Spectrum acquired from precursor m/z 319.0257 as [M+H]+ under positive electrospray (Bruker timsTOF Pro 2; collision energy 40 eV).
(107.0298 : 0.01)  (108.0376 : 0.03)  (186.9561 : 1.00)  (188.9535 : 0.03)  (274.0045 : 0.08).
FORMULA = C12H13BrF2N2O
RDBE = 6
SMILES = NC(=O)C1CC(F)CN1Cc1c(F)cccc1Br
